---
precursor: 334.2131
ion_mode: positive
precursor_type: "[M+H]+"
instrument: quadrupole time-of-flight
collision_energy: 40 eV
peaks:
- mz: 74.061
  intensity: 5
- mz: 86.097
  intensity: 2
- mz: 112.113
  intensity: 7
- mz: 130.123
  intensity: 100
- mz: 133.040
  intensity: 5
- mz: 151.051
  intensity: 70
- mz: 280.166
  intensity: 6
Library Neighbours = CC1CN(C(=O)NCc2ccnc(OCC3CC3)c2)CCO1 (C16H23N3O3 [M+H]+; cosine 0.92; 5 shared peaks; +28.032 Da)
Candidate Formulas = C11H27N9OS (-0.3 ppm), C18H27N3O3 (+1.7 ppm), C16H29F2N3S (+2.4 ppm), C16H26F3N3O (+9.1 ppm), C13H25F2N7O (-9.1 ppm); 18 CHNOPSFCl formulas within 10 ppm
Formula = C18H27N3O3
Groups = urea; pyridine; morpholine
Name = N-{[2-(cyclopropylmethoxy)pyridin-4-yl]methyl}-2-propylmorpholine-4-carboxamide
Smiles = CCCC1CN(C(=O)NCc2ccnc(OCC3CC3)c2)CCO1
